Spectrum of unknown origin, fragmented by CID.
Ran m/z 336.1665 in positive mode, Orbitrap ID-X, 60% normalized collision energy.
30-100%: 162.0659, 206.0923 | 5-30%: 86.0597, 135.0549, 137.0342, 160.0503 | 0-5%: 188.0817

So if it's [M+H]+, the molecule itself is 336.1665 - 1.0073 = 335.1592 Da.
Entry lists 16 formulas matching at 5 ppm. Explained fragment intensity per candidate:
C13H23F2N5OS +0.3 ppm, 11%
C15H21N5O4 -0.4 ppm, 100%
C8H18F5N9 -3.9 ppm, 56%
Under C15H21N5O4, m/z 206.0923 reads as C10H12N3O2+; under C8H18F5N9 it has no valid formula.
C15H21N5O4 (-0.4 ppm, RDBE 8) gives the best fit to the product ions.
Key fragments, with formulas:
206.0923 C10H12N3O2+, loss of C5H10N2O2
162.0659 C8H8N3O+, loss of C7H14N2O3
137.0342 C6H5N2O2+, loss of C9H17N3O2
135.0549 C7H7N2O+, loss of C8H15N3O3
86.0597 C4H8NO+, loss of C11H14N4O3
Substructure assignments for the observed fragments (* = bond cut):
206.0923 *C(=O)Nc1ccc(N2CCOCC2)nc1
86.0597 *N1CCOCC1
It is N4-[6-(morpholin-4-yl)pyridin-3-yl]morpholine-2,4-dicarboxamide, C15H21N5O4; SMILES string NC(=O)C1CN(C(=O)Nc2ccc(N3CCOCC3)nc2)CCO1.
Similar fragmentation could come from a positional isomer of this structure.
